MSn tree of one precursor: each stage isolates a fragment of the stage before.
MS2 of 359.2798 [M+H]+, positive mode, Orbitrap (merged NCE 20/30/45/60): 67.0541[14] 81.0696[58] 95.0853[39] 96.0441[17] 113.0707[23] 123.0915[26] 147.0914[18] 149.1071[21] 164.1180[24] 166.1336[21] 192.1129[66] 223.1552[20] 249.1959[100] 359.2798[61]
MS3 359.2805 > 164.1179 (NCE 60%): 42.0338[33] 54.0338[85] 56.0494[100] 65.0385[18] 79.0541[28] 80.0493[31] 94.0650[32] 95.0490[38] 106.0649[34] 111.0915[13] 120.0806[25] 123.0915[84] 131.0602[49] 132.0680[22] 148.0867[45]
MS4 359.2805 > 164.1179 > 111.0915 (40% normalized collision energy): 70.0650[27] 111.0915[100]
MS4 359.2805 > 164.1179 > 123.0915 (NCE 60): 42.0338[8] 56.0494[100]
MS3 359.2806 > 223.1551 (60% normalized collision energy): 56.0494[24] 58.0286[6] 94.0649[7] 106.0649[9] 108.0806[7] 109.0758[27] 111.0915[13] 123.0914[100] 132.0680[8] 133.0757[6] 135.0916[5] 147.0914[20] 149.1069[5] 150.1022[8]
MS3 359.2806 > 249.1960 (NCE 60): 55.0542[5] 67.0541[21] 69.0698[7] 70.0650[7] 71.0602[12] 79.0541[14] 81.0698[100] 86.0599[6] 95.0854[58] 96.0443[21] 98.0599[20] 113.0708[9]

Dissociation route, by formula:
C21H35N4O+ -(C12H21NO)-> C9H14N3+ -(C3H3N)-> C6H11N2+
C21H35N4O+ -(C12H21NO)-> C9H14N3+ -(C2H3N)-> C7H11N2+
C21H35N4O+ -(C10H16)-> C11H19N4O+
C21H35N4O+ -(C6H10N2)-> C15H25N2O+
FORMULA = C21H34N4O
SMILES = Cc1nn(C)c(C)c1C1C(NC2CCC3(CCCC3)CC2)CC(=O)N1C
